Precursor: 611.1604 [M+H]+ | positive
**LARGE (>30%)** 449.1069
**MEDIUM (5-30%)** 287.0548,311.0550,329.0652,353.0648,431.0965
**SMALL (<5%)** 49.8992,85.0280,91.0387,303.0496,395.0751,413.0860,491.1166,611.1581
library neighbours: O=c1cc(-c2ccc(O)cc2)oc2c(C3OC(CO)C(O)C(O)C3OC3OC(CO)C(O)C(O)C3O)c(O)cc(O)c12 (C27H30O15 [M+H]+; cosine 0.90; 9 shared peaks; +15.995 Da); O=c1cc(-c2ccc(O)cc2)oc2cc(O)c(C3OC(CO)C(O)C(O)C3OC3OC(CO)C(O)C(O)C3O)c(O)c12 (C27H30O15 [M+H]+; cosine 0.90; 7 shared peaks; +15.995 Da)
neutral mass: 610.1534
formula: C27H30O16
class: Phenylpropanoids and polyketides / Flavonoids
np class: Shikimates and Phenylpropanoids; Flavonoids; Flavones
groups: phenol, alcohol, glycoside, benzene ring
smiles: O=c1cc(-c2ccc(O)c(O)c2)oc2c(C3OC(CO)C(O)C(O)C3OC3OC(CO)C(O)C(O)C3O)c(O)cc(O)c12
name: 2''-O-beta-L-galactopyranosylorientin
main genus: Trollius
instrument: Orbitrap ID-X
collision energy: NCE 20%
